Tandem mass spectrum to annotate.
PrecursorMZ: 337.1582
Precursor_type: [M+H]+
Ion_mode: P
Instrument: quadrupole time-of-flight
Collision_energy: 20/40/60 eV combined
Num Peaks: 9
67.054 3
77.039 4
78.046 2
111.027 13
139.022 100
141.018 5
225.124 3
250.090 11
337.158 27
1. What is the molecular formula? C17H24N2O3S
2. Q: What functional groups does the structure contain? amide; piperidine; morpholine; thiophene
3. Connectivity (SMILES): Cc1cc(C(=O)N2CCCC(C(=O)N3CCOCC3)C2)c(C)s1
